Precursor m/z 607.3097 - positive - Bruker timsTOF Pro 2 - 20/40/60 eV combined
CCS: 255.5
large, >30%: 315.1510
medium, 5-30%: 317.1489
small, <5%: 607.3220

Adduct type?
[2M+Na]+
Composition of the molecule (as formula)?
C16H24N2OS
Assign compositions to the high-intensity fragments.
315.1510 C16H24N2NaOS+
Degree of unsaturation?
6
